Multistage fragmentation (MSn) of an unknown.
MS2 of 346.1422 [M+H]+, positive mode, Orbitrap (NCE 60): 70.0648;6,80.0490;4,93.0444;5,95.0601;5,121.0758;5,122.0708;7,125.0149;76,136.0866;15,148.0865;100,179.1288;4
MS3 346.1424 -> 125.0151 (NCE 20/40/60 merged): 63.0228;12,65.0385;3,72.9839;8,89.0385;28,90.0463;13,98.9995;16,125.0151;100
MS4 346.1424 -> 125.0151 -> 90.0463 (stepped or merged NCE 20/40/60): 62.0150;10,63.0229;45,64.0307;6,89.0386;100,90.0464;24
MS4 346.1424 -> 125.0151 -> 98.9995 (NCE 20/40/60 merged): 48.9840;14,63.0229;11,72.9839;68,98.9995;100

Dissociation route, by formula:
C17H21ClN5O+ -(C10H15N5O)-> C7H6Cl+ -(Cl)-> C7H6+
C17H21ClN5O+ -(C10H15N5O)-> C7H6Cl+ -(C2H2)-> C5H4Cl+
Question: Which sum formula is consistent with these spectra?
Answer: C17H20ClN5O
Question: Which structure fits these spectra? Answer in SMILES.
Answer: CN(C(=O)NCc1ccc(Cl)cc1)C1CN(c2ccc(C)nn2)C1
Question: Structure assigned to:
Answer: 1-[(4-chlorophenyl)methyl]-3-methyl-3-[1-(6-methylpyridazin-3-yl)azetidin-3-yl]urea
